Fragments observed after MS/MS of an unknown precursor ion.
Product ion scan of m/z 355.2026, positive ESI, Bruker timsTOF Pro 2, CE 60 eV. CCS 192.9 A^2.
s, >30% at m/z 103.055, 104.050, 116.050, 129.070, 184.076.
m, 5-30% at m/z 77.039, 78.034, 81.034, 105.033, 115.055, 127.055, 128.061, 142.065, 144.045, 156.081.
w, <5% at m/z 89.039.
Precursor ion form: [M+H]+
What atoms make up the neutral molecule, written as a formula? C21H26N2O3
Give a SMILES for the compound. CC(C)COC1CCN(C(=O)c2nc(-c3ccccc3)oc2C2CC2)C1
Chemical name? 5-cyclopropyl-4-[3-(2-methylpropoxy)pyrrolidine-1-carbonyl]-2-phenyl-1,3-oxazole
